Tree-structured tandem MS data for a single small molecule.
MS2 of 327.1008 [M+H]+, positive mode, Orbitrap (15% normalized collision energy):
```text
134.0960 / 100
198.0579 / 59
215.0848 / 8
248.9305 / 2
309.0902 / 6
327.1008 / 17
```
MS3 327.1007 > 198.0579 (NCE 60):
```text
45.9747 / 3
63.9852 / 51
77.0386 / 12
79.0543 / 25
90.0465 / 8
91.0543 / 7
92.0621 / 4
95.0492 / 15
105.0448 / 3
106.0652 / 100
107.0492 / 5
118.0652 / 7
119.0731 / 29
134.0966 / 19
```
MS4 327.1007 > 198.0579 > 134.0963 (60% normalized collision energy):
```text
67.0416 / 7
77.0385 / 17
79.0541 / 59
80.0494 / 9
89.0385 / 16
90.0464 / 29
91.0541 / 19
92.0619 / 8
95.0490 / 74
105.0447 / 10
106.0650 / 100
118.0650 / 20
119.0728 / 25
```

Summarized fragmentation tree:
C14H19N2O5S+ -(C5H7NO3)-> C9H12NO2S+
Suggest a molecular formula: C14H18N2O5S. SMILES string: C1CC1(C(=O)O)C(=O)NCc1ccc(S(=O)(=O)NCC)cc1.
